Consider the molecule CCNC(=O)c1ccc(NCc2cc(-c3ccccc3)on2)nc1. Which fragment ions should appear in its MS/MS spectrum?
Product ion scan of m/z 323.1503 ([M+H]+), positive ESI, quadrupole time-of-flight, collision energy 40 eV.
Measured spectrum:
**over 30%** 178.098 [C9H12N3O+]
**5 to 30%** 78.034 [C5H4N+]; 105.034; 106.029 [C6H4NO+]; 107.061 [C6H7N2+]; 133.040 [C7H5N2O+]; 135.056 [C7H7N2O+]; 149.072 [C8H9N2O+]; 150.067 [C7H8N3O+]
**up to 5%** 77.039 [C6H5+]; 82.029 [C4H4NO+]; 103.055; 121.040 [C6H5N2O+]; 130.066 [C9H8N+]; 176.083 [C9H10N3O+]
CCS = 185.8
